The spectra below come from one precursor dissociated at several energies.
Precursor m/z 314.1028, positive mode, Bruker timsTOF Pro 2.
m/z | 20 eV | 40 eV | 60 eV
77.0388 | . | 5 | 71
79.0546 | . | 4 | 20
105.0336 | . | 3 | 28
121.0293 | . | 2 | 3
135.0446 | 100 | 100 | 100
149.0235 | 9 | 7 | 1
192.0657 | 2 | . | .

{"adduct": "[M+H]+", "formula": "C17H15NO5", "smiles": "CN(Cc1ccc2c(c1)OCO2)C(=O)c1cccc(C(=O)O)c1"}
